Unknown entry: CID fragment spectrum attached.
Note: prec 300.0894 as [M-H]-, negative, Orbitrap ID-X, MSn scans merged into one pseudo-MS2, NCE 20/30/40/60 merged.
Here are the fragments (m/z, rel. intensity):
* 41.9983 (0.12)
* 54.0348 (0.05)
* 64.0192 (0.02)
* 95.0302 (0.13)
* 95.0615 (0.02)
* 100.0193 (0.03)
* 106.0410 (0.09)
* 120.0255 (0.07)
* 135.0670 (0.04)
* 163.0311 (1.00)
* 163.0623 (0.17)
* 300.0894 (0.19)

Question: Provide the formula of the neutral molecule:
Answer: C14H12FN5O2
Question: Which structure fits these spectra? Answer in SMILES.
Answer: Cc1cc(-c2nnc(NC(=O)c3ccc(F)cc3)o2)n(C)n1
